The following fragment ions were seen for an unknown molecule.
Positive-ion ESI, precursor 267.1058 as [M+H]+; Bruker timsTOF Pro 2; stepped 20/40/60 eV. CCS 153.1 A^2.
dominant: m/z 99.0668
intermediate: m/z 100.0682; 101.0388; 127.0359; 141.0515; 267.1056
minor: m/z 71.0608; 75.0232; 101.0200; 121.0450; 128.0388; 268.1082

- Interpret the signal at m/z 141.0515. C8H7F2+
- what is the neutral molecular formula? C12H12F2N4O
- Which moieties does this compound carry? amide; benzene ring; aryl fluoride
- What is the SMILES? n1ncn(C)c1NC(=O)CCc1ccc(F)cc1F
